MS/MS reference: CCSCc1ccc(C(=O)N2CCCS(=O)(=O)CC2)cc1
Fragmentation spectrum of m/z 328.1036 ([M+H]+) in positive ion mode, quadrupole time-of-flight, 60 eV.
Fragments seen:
89.039:38[C7H5+] 90.047:100[C7H6+] 118.042:68[C8H6O+] 121.011:4[C7H5S+] 122.019:7[C7H6S+] 123.027:4[C7H7S+] 151.058:3[C9H11S+] 179.053:4[C10H11OS+]
Collision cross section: 179.2
